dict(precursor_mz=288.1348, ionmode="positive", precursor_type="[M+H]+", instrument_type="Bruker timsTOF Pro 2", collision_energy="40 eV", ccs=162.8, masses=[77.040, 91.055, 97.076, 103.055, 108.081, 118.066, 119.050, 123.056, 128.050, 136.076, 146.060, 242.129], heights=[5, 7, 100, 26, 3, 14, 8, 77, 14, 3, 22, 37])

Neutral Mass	287.1270
Precursor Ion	C15H18N3O3+
Fragments	242.129 C14H16N3O+; 146.060 C9H8NO+; 128.050 C9H6N+; 123.056 C6H7N2O+; 119.050 C8H7O+; 118.066 C8H8N+; 103.055 C8H7+; 97.076 C5H9N2+
Neutral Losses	CH2O2 (formic acid (or H2O + CO)) to 242.129
Diagnostic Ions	91.055 = benzyl/tropylium, 77.040 = phenyl
Formula	C15H17N3O3
Rdbe	9
Groups	carboxylic acid; amide; benzene ring; pyrazole
Name	2-[3-(1,3-dimethyl-1H-pyrazole-5-amido)phenyl]propanoic acid
Smiles	Cc1cc(C(=O)Nc2cccc(C(C)C(=O)O)c2)n(C)n1
